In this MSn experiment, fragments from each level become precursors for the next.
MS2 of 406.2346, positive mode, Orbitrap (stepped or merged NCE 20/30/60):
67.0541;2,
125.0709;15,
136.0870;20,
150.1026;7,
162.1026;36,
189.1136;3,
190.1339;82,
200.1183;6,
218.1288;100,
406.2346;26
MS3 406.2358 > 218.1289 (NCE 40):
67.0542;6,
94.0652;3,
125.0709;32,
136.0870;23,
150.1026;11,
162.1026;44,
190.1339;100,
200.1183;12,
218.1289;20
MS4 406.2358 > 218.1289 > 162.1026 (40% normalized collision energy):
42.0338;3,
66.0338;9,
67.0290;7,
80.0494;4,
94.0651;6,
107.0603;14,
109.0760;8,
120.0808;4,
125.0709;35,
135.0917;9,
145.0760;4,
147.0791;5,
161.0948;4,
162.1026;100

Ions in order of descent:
C22H28N7O+ -(C10H12N4)-> C12H16N3O+ -(C3H4O)-> C9H12N3+
Question: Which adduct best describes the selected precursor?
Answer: [M+H]+
Question: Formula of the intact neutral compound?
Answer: C22H27N7O
Question: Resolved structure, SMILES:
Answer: Cc1cc(C)nc(N2CCCC(C(=O)Nc3n[nH]c(CCc4ccccc4)n3)C2)n1
